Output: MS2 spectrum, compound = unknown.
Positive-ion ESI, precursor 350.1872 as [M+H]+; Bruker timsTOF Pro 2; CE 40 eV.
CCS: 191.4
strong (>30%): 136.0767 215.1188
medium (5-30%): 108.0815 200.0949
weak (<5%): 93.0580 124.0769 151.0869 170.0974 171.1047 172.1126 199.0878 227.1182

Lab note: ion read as [M+H]+, so M = 350.1872 - 1.0073 = 349.1799 Da.
formula_candidates=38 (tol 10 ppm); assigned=C21H23N3O2; error=+2.6 ppm; rdbe=12
Interpretation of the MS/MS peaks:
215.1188 C13H15N2O+, loss of C8H9NO
200.0949 C12H12N2O+, loss of C9H12NO
199.0878 C12H11N2O+, loss of C9H13NO
172.1126 C12H14N+, loss of C9H10N2O2
170.0974 C12H12N+, loss of C9H12N2O2
136.0767 C8H10NO+, loss of C13H14N2O
108.0815 C7H10N+, loss of C14H14N2O2
Rough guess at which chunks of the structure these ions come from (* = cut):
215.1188 *NC(=O)c1cc(C(C)C)nc2ccccc12
172.1126 *c1cc(C(C)C)nc2ccccc12
170.0974 *c1cc(C(C)C)nc2ccccc12
136.0767 *Cc1c(C)cc(C)[nH]c1=O
The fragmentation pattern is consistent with Cc1cc(C)c(CNC(=O)c2cc(C(C)C)nc3ccccc23)c(=O)[nH]1, formula C21H23N3O2.
